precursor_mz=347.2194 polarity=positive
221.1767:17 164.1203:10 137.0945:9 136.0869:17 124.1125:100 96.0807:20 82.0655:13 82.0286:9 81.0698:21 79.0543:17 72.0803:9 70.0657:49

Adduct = [M+H]+
Neutral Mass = 346.2117
Formula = C17H26N6O2
Fragments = 136.0869 C7H10N3+, 124.1125 C8H14N+, 96.0807 C6H10N+, 81.0698 C6H9+, 70.0657 C4H8N+
Smiles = Cc1cc(NC(=O)C(C)N2CCCC(Cn3nc(C)nc3C)C2)on1
Instrument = Bruker timsTOF Pro 2
Collision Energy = 60 eV
Ccs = 182.4
